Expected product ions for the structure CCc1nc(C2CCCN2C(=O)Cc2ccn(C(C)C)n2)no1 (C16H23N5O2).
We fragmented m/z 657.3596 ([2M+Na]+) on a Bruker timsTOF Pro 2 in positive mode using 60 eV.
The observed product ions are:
             idx              M/Z    intensity (%)
               1           70.065               14
               2          109.040                3
               3          151.087               30
               4          242.127                3
               5          340.174              100
CCS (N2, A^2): 242.5
